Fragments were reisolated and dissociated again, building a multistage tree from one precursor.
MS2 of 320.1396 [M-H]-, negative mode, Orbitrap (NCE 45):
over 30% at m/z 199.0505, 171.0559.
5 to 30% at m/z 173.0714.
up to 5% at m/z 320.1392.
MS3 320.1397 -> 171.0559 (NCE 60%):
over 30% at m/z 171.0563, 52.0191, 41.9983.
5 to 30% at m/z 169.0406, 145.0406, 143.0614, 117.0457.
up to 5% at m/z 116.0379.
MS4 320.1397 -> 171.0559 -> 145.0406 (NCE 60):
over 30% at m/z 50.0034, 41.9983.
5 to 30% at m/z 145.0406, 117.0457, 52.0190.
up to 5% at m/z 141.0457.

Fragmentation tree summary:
C19H18N3O2- -(C9H11NO)-> C10H7N2O- -(C2H2)-> C8H5N2O-
Formula	C19H19N3O2
Smiles	c1cccc(C(C)NC(=O)CCc2nc3ccccc3c(=O)[nH]2)c1
